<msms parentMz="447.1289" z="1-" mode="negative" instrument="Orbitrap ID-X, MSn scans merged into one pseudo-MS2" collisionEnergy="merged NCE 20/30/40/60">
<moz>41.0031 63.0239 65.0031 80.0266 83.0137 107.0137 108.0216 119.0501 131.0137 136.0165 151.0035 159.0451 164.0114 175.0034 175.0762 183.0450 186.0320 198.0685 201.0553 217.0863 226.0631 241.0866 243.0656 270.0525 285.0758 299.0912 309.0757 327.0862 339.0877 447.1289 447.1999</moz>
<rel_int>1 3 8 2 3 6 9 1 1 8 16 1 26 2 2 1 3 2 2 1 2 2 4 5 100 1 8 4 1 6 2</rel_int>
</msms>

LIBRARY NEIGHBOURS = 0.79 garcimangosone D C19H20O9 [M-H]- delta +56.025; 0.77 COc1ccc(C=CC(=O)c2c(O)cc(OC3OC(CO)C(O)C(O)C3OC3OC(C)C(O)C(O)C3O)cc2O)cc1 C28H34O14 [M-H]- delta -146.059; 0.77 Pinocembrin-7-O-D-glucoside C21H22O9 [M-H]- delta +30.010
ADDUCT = [M-H]-
CANDIDATE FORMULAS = C18H28F4O4S2 (-0.8 ppm), C11H17F5N10O4 (+1.6 ppm), C22H24O10 (-1.7 ppm), C21H28ClF2O4P (-4.5 ppm), C21H22ClF5N2O (+4.7 ppm); 149 CHNOPSFCl formulas within 5 ppm
FORMULA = C22H24O10
NEUTRAL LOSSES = C6H10O5 (an anhydrohexose) to 285.0758
SMILES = COc1ccc(C2CC(=O)c3c(O)cc(OC4OC(CO)C(O)C(O)C4O)cc3O2)cc1
NAME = Isosakuranin
REPORTED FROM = Prunus verecunda, Prunus leveilleana and others
